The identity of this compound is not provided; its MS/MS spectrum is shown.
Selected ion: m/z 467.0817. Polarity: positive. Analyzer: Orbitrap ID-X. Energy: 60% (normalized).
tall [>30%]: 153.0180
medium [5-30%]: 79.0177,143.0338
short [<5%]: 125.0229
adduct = [M+H-H2O]+
formula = C20H20O14
rdbe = 11
class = Benzenoids > Benzene and substituted derivatives
np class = Shikimates and Phenylpropanoids / Phenolic acids (C6-C1) / Gallotannins
groups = ester; phenol; alcohol; benzene ring
smiles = O=C(OCC1OC(O)C(O)(COC(=O)c2cc(O)c(O)c(O)c2)C1O)c1cc(O)c(O)c(O)c1
name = Hamamelitannin
